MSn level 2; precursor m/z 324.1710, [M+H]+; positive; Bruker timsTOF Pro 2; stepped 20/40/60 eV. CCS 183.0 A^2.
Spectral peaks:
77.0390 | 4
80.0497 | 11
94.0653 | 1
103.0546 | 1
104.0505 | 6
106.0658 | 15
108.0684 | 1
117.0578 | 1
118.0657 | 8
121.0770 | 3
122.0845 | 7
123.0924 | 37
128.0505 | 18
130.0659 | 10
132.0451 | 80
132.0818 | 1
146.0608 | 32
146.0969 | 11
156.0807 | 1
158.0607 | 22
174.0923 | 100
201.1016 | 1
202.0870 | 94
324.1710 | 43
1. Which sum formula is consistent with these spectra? C19H21N3O2
2. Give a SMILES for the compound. CC(NC(=O)CCC1Cc2ccccc2NC1=O)c1ccncc1
